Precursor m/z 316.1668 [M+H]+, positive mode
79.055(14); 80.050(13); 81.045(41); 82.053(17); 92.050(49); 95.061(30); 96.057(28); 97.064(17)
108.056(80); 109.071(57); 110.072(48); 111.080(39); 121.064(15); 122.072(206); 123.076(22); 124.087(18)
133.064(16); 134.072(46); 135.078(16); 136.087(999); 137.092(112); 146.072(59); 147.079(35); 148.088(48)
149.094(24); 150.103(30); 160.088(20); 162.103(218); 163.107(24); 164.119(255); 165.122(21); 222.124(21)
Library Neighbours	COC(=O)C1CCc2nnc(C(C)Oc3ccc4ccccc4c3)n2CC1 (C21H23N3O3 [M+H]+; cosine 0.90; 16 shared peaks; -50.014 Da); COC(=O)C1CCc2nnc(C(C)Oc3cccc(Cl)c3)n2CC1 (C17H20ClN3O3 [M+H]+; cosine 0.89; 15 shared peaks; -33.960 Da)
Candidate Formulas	C17H21N3O3 (+3.9 ppm), C12H19F2N7O (-7.6 ppm), C14H23ClFN5 (-9.8 ppm); 33 CHNOPSFCl formulas within 10 ppm
Formula	C17H21N3O3
Fragments	164.119 C9H14N3+; 162.103 C9H12N3+; 148.088 C8H10N3+; 146.072 C8H8N3+; 136.087 C7H10N3+; 122.072 C6H8N3+; 110.072 C5H8N3+; 108.056 C5H6N3+
Smiles	COC(=O)C1CCc2nnc(CCOc3ccccc3)n2CC1
Name	methyl 3-(2-phenoxyethyl)-5H,6H,7H,8H,9H-[1,2,4]triazolo[4,3-a]azepine-7-carboxylate
Instrument	Bruker timsTOF Pro 2
Collision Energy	60 eV
Ccs	177.2
